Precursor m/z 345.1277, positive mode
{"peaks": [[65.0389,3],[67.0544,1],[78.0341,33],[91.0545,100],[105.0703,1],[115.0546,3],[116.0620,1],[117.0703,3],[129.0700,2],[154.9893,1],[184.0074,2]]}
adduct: [M+H]+
formula: C18H20N2O3S
fragments: 91.0545 C7H7+, 78.0341 C5H4N+, 65.0389 C5H5+
name: N-[(1-phenylcyclobutyl)methyl]-2-(pyridine-2-sulfonyl)acetamide
smiles: O=C(CS(=O)(=O)c1ccccn1)NCC1(c2ccccc2)CCC1
instrument: Bruker timsTOF Pro 2
collision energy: 60 eV
ccs: 181.1
